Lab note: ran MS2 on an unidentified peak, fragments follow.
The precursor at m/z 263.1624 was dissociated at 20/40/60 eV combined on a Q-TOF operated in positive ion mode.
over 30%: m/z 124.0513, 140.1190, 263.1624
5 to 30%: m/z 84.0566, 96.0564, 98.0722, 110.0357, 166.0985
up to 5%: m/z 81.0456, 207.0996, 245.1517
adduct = [M+H]+
formula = C12H18N6O
groups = urea, pyrazole
smiles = Cc1cn[nH]c1NC(=O)Nc1cnn(CC(C)C)c1
